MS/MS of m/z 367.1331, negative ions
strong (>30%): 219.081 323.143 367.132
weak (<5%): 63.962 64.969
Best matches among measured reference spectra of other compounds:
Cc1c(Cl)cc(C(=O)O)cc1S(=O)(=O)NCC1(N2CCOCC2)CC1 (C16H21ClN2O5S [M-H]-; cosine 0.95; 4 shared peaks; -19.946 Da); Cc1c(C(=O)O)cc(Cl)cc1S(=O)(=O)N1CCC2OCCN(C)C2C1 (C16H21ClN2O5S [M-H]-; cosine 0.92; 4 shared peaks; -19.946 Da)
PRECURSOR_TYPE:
[M-H]-
Neutral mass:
368.1406
Possible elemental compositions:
C17H24N2O5S (-0.6 ppm), C14H26Cl2F4N2 (-1.5 ppm), C22H21FO4 (-5.5 ppm); 99 CHNOPSFCl formulas within 10 ppm
Neutral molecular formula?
C17H24N2O5S
Interpreted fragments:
323.143 C16H23N2O3S-; 219.081 C8H15N2O3S-
Propose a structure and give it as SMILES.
Cc1cc(S(=O)(=O)N2CCC3OCCN(C)C3C2)cc(C(=O)O)c1C
Instrument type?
Bruker timsTOF Pro 2
CE:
stepped 20/40/60 eV
CCS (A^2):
195.3
